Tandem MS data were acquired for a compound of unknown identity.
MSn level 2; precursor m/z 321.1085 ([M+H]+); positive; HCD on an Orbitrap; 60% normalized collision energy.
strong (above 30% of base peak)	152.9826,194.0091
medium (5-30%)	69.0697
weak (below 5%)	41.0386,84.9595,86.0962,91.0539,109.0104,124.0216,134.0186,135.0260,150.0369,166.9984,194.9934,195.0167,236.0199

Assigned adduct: [M+H]+. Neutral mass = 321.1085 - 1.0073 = 320.1012 Da.
Accurate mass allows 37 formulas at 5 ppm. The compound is C16H20N2OS2 (-1.5 ppm, 8 rings plus double bonds).
MS2 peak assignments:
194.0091 C9H8NS2+, loss of C7H13NO
109.0104 C6H5S+, loss of C10H16N2OS
69.0697 C5H9+, loss of C11H12N2OS2
Explained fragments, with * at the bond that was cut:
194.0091 *Cc1sc(C)nc1-c1cccs1
69.0697 *C1CCCC1
Result: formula C16H20N2OS2, SMILES Cc1nc(-c2cccs2)c(CCC(=O)NC2CCCC2)s1
